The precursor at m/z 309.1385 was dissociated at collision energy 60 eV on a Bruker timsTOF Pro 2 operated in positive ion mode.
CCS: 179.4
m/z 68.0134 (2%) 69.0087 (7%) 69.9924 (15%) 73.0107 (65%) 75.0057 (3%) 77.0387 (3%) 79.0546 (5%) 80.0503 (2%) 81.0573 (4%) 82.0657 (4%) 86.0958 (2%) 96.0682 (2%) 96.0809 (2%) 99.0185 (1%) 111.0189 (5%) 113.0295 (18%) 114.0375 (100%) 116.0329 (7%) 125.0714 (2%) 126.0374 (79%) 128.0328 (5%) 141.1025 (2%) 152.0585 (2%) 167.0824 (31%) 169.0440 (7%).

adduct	[M+H]+
neutral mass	308.1307
candidate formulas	C14H17F5N2 (+0.1 ppm), C14H26ClO3P (+1.3 ppm), C14H20N4O2S (+1.7 ppm), C15H21N2O3P (+7.3 ppm); 33 CHNOPSFCl formulas within 10 ppm
formula	C14H20N4O2S
fragments	169.0440 C7H9N2OS+, 167.0824 C8H11N2O2+, 126.0374 C6H8NS+, 114.0375 C5H8NS+, 113.0295 C5H7NS+, 111.0189 C4H3N2O2+, 81.0573 C5H7N+, 69.0087 C2HN2O+
smiles	Cc1cnc(CCNC(=O)Nc2cc(C(C)(C)C)on2)s1
